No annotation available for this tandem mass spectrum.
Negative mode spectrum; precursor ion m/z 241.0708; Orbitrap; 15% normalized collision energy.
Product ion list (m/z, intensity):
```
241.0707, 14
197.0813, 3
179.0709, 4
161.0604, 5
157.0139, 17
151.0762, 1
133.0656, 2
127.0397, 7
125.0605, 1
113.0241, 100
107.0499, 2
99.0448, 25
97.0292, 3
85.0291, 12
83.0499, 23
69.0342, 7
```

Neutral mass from [M-H]-: 241.0708 + 1.0073 = 242.0781 Da.
Accurate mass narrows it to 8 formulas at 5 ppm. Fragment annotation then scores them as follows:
C12H15FO2S +1.6 ppm, 38%
C9H16F2O3S -3.1 ppm, 95%
C11H14O6 -4.0 ppm, 100%
Peak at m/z 161.0604: consistent with C10H9O2- from C11H14O6, impossible for C9H16F2O3S.
The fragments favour C11H14O6 (-4.0 ppm; RDBE 5).
Assign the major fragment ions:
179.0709 C10H11O3-, loss of CH2O3
161.0604 C10H9O2-, loss of CH4O4
157.0139 C6H5O5-, loss of C5H8O
127.0397 C6H7O3-, loss of C5H6O3
113.0241 C5H5O3-, loss of C6H8O3
99.0448 C5H7O2-, loss of C6H6O4
85.0291 C4H5O2-, loss of C7H8O4
83.0499 C5H7O-, loss of C6H6O5
69.0342 C4H5O-, loss of C7H8O5
Bond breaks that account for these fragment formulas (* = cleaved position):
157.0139 *OC1=C(C(*)O)C(=O)OC1(C)O
127.0397 *OC(C=CC)C(O)C(*)O
113.0241 *C1=C(*)C(C)(O)OC1=O
99.0448 *OC(C=CC)C(*)O
What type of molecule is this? Furanones
Where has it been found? Carpobrotus edulis
The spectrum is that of Massarilactone D, C11H14O6, SMILES CC=CC1OC2=C(C(=O)OC2(C)O)C(O)C1O.
